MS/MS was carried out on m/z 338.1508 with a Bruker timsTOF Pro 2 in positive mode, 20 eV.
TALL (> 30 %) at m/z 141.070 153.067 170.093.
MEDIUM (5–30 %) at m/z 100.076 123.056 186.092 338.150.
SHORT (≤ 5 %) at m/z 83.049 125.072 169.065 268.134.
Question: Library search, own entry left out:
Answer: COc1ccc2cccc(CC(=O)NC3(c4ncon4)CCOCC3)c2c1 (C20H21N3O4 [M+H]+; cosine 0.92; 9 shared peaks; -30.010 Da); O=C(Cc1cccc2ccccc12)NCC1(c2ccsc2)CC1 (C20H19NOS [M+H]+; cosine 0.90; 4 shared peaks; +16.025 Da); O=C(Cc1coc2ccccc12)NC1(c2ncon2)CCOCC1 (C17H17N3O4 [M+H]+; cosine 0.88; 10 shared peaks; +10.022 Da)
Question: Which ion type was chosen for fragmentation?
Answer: [M+H]+
Question: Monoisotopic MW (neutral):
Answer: 337.1426
Question: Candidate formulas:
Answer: C13H24ClF4NO2 (+1.0 ppm), C19H19N3O3 (+2.6 ppm), C13H21F2N3O5 (-4.2 ppm); 49 CHNOPSFCl formulas within 10 ppm
Question: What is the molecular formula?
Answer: C19H19N3O3
Question: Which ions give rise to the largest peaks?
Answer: 170.093 C7H12N3O2+; 153.067 C7H9N2O2+; 141.070 C11H9+
Question: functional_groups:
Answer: amide; benzene ring
Question: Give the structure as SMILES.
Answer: O=C(Cc1ccc2ccccc2c1)NC1(c2ncon2)CCOCC1
